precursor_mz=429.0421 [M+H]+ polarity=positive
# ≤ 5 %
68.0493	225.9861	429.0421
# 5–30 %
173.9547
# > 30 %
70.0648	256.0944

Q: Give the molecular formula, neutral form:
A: C18H16BrF3N2O2
Q: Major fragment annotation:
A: 256.0944 C13H13F3NO+, 173.9547 C5H5BrNO+, 70.0648 C4H8N+
Q: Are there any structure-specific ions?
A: 70.0648 = pyrrolinium (proline/pyrrolidine immonium)
Q: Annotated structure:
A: O=C(Cc1cccc(C(F)(F)F)c1)N1CCC(Oc2ccc(Br)cn2)C1
Q: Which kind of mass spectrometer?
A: Orbitrap ID-X
Q: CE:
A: NCE 30%
